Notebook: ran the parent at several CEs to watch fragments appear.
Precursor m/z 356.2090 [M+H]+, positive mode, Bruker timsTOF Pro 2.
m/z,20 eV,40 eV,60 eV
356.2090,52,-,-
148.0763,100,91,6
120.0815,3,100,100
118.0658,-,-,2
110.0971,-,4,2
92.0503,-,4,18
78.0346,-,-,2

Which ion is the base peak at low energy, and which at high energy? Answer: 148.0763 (C9H10NO+) and 120.0815 (C8H10N+), respectively.
Question: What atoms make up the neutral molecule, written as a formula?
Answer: C19H25N5O2
Question: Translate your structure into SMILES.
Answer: Cn1c(C2C(C3CC3)CCN2C(=O)CCCc2ccccn2)n[nH]c1=O
Question: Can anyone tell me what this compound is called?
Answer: 3-{3-cyclopropyl-1-[4-(pyridin-2-yl)butanoyl]pyrrolidin-2-yl}-4-methyl-4,5-dihydro-1H-1,2,4-triazol-5-one
